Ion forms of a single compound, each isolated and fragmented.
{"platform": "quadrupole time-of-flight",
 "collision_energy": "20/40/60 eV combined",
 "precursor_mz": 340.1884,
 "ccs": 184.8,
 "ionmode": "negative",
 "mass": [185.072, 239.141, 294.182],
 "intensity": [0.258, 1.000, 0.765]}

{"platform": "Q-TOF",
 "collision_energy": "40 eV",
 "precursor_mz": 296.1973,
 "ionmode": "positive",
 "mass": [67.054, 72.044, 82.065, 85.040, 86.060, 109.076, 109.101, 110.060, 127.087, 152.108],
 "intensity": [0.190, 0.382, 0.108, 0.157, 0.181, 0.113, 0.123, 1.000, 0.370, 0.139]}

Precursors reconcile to 295.1902 from 340.1884 as [M+HCOO]-; 295.1900 from 296.1973 as [M+H]+.
Provide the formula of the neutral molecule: C15H25N3O3. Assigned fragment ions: from the [M+H]+ precursor, 127.087 C6H11N2O+, 110.060 C6H8NO+, 86.060 C4H8NO+, 72.044 C3H6NO+, 67.054 C5H7+. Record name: 3-(3-ethyl-5-methyl-1,2-oxazol-4-yl)-1-[3-(oxan-2-yl)propyl]urea. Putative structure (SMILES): n1oc(C)c(NC(=O)NCCCC2CCCCO2)c1CC.
